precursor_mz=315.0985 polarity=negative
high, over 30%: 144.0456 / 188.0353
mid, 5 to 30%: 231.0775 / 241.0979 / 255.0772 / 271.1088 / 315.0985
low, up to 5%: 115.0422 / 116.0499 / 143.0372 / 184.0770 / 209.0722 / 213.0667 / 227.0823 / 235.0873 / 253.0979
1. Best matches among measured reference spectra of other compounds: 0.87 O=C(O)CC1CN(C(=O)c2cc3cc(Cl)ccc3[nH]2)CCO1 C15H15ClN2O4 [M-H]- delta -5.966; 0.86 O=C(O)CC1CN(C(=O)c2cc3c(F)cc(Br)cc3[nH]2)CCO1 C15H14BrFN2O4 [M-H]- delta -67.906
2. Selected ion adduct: [M-H]-
3. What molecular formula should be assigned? C16H16N2O5
4. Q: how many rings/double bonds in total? 10
5. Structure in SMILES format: OC(=O)CC1CN(C(=O)c2cc3ccccc3c(=O)[nH]2)CCO1
6. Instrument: Bruker timsTOF Pro 2
7. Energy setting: stepped 20/40/60 eV
8. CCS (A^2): 169.5
